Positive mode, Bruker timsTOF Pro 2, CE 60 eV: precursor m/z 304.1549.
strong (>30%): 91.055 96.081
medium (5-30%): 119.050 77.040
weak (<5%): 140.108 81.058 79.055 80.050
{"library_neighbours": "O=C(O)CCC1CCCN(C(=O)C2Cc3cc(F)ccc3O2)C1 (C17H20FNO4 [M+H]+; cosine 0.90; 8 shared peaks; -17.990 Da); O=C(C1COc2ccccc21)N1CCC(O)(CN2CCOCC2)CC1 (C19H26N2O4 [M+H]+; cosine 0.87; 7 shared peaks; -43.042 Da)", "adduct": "[M+H]+", "candidate_formulas": "C17H21NO4 (+1.9 ppm), C11H23F2NO6 (-5.7 ppm), C10H18FN7O3 (+7.0 ppm); 23 CHNOPSFCl formulas within 10 ppm", "formula": "C17H21NO4", "precursor_ion": "C17H22NO4+", "groups": "carboxylic acid; amide; benzene ring; piperidine", "smiles": "O=C(O)CCC1CCCN(C(=O)C2COc3ccccc32)C1"}
